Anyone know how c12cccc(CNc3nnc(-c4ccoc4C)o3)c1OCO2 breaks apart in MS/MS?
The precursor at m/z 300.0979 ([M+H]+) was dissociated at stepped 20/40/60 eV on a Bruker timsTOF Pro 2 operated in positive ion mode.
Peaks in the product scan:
	77.0386 22.1
	79.0542 8.2
	105.0339 7.6
	135.0446 100.0
	300.0984 12.0
Ion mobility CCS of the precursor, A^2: 167.3
